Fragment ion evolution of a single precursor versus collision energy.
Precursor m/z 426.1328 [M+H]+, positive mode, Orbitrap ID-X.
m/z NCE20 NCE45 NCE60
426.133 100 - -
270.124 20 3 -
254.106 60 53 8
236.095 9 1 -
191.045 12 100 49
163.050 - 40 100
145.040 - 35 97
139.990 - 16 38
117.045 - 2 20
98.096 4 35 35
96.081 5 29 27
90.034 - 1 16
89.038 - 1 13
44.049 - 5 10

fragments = 270.124 C15H16N3O2+, 254.106 C12H17ClN3O+, 145.040 C8H5N2O+, 139.990 C6H3ClNO+, 117.045 C7H5N2+, 98.096 C6H12N+, 96.081 C6H10N+, 90.034 C6H4N+
formula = C21H20ClN5O3
smiles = O=C(NCC1CCCN(C(=O)c2n[nH]c3ccccc3c2=O)C1)c1ccncc1Cl
